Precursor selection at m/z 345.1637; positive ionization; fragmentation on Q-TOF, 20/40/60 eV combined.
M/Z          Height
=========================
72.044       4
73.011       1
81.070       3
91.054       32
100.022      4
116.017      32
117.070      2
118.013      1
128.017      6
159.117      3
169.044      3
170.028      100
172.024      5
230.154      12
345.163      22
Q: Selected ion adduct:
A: [M+H]+
Q: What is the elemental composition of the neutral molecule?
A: C19H24N2O2S
Q: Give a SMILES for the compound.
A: Cc1csc(=O)n1CCC(=O)NCC1(c2ccccc2)CCCC1
